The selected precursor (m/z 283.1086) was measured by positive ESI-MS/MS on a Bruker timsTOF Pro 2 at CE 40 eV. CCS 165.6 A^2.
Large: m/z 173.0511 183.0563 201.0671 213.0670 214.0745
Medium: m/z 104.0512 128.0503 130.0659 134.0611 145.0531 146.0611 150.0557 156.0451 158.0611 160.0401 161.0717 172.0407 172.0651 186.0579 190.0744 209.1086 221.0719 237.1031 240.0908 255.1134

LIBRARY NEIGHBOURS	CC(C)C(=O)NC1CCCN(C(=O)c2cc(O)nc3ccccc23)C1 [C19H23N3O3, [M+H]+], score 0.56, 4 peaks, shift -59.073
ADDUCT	[M+H-NH3]+
NEUTRAL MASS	299.1270
FORMULA	C16H17N3O3
FRAGMENTS	214.0745 C12H10N2O2+, 213.0670 C12H9N2O2+, 201.0671 C11H9N2O2+, 183.0563 C11H7N2O+, 160.0401 C9H6NO2+
SMILES	Cc1cccc(NC(=O)c2coc(CC3CC3)n2)c1C(N)=O
